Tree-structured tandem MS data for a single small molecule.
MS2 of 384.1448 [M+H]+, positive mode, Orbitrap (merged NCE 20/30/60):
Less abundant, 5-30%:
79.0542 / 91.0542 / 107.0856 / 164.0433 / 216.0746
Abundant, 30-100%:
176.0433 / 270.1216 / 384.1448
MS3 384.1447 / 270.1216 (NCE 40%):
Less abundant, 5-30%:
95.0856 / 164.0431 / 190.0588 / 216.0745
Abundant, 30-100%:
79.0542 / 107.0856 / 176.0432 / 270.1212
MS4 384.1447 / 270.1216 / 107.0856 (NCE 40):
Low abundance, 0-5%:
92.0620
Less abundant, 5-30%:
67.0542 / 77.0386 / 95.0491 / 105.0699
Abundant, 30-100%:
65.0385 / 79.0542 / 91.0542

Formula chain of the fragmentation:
C17H18F4N5O+, minus C4H3FN2O gives C13H15F3N3+, minus C5H4F3N3 gives C8H11+
{"formula": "C17H17F4N5O", "smiles": "c1(OCC23CCCC2CN(c2ccc(C(F)(F)F)nn2)C3)ncc(F)cn1", "name": "3-(3a-{[(5-fluoropyrimidin-2-yl)oxy]methyl}-octahydrocyclopenta[c]pyrrol-2-yl)-6-(trifluoromethyl)pyridazine"}
